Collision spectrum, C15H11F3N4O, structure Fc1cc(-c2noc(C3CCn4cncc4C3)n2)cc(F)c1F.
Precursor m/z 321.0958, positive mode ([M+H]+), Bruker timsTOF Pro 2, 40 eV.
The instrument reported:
strong (>30%): 121.076
medium (5-30%): 94.066 321.097 104.050 81.045 199.012 77.039
weak (<5%): 148.087
